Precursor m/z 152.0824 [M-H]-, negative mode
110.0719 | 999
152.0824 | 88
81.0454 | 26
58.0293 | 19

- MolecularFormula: C7H11N3O
- Precursor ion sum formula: C7H10N3O-
- Assigned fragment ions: 110.0719 C5H8N3-
- Into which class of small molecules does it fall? Carboxylic acids and derivatives / Carboxylic acid derivatives
- NP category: Alkaloids; Histidine alkaloids
- Proper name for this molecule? N-Acetylhistamine
- Tentative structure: c1ncc(CCNC(C)=O)[nH]1
- MS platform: Orbitrap ID-X
- Collision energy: 20% (normalized)
